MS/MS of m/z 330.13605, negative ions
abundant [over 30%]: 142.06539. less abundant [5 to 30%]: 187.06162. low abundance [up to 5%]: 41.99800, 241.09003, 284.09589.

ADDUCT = [M-H]-
FORMULA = C19H17N5O
GROUPS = urea; benzene ring; pyridine
SMILES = O=C(NCCc1nnc2ccccn12)Nc1cccc2ccccc12
INSTRUMENT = Orbitrap ID-X
COLLISION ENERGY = NCE 20
